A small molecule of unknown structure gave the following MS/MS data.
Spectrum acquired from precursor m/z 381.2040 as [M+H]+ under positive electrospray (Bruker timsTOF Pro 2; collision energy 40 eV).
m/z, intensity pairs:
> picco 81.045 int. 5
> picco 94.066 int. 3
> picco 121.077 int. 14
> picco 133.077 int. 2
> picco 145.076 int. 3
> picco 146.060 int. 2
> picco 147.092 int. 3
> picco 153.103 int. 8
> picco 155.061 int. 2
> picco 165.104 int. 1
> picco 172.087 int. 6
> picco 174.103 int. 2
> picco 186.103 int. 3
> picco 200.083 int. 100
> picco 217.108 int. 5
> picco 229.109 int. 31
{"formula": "C20H24N6O2", "smiles": "CCc1c(C(=O)NCC2CCCOC2c2cn[nH]c2)cnn1-c1ccccn1"}
